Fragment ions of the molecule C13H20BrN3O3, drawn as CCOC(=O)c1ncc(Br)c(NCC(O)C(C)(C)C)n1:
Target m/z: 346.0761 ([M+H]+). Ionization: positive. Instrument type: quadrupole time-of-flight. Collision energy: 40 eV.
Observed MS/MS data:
mz 83.0867 intensity 4 <C6H11+> / mz 147.9403 intensity 4 / mz 156.9397 intensity 4 <C4H2BrN2+> / mz 171.9514 intensity 27 <C4H3BrN3+> / mz 172.9357 intensity 21 <C4H2BrN2O+> / mz 173.9666 intensity 11 <C4H5BrN3+> / mz 183.9512 intensity 100 <C5H3BrN3+> / mz 185.9667 intensity 45 <C5H5BrN3+> / mz 189.9621 intensity 28 <C4H5BrN3O+> / mz 197.9669 intensity 32 <C6H5BrN3+> / mz 199.9463 intensity 8 <C5H3BrN3O+> / mz 199.9827 intensity 13 <C6H7BrN3+> / mz 201.9619 intensity 24 <C5H5BrN3O+> / mz 211.9461 intensity 44 <C6H3BrN3O+> / mz 229.9573 intensity 19 <C6H5BrN3O2+> / mz 254.0294 intensity 18 <C10H13BrN3+> / mz 256.0448 intensity 7 <C10H15BrN3+> / mz 257.9881 intensity 15 <C8H9BrN3O2+> / mz 272.0030 intensity 3 <C9H11BrN3O2+> / mz 274.0554 intensity 12 <C10H17BrN3O+>
